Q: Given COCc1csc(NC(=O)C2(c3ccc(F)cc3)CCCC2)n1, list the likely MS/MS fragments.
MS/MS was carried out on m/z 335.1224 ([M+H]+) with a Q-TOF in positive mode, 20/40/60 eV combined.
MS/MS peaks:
83.0290 | 2; 109.0450 | 100; 113.0168 | 3; 163.0924 | 85; 303.0965 | 46; 305.0940 | 3; 335.1229 | 5
CCS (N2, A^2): 178.2
